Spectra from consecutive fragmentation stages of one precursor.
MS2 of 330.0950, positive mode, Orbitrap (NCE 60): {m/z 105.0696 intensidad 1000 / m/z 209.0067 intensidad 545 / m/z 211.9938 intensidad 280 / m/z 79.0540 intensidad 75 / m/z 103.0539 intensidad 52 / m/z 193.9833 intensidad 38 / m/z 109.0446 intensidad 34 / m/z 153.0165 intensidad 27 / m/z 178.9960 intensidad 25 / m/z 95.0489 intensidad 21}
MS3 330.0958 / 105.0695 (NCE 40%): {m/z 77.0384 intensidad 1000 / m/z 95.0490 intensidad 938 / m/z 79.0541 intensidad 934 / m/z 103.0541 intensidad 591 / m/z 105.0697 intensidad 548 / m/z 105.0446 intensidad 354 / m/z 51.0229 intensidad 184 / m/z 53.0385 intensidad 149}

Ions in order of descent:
C18H17FNO2S+, minus C10H8FNO2S gives C8H9+
1. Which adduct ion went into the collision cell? [M+H]+
2. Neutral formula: C18H16FNO2S
3. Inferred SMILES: s1c(C(=O)NC(C)c2ccccc2)c(OC)c2c(F)cccc12
